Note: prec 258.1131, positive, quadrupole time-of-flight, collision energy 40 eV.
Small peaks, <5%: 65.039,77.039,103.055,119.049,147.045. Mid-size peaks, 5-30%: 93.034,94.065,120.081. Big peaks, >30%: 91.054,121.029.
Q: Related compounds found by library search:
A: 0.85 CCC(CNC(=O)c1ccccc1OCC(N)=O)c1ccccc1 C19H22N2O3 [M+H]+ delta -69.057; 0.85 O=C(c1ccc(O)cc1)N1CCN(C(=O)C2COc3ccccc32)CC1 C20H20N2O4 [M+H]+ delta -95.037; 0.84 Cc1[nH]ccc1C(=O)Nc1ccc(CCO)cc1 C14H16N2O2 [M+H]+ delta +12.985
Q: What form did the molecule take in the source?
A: [M+H]+
Q: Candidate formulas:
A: C9H21Cl2N3O (-1.3 ppm), C15H15NO3 (+2.5 ppm), C13H17F2NS (+3.3 ppm); 19 CHNOPSFCl formulas within 10 ppm
Q: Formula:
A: C15H15NO3
Q: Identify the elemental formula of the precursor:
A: C15H16NO3+
Q: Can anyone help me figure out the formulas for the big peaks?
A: 121.029 C7H5O2+; 94.065 C6H8N+; 91.054 C7H7+
Q: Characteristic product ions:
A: 77.039 = phenyl
Q: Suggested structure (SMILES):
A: O=C(Nc1ccccc1)c1ccccc1OCCO
